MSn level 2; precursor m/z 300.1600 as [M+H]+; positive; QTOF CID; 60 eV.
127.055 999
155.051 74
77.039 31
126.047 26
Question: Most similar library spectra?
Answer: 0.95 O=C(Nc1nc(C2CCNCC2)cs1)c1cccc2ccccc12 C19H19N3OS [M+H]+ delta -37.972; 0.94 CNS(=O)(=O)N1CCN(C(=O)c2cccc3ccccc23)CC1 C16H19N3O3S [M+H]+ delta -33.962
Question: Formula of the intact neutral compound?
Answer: C18H21NO3
Question: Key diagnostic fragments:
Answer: 77.039 = phenyl
Question: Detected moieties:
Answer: amide; alcohol; methoxy; benzene ring; piperidine
Question: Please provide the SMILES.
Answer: COCC1(O)CCN(C(=O)c2ccc3ccccc3c2)CC1
